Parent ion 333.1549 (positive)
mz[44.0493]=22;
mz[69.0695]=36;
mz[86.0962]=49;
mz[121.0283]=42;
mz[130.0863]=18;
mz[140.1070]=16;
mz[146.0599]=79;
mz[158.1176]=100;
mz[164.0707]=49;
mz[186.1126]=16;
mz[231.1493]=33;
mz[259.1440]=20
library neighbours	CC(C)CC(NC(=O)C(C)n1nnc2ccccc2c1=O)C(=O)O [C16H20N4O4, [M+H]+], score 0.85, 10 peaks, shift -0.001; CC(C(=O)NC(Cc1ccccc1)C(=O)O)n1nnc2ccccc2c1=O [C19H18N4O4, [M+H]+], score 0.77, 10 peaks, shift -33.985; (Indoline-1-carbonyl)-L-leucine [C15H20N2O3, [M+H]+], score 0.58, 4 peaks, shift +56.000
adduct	[M+H]+
neutral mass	332.1485
formula	C16H20N4O4
smiles	CCC(C)C(NC(=O)C(C)n1nnc2ccccc2c1=O)C(=O)O
name	EiM07-17605
instrument	Orbitrap ID-X
collision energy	NCE 15/20/60 merged
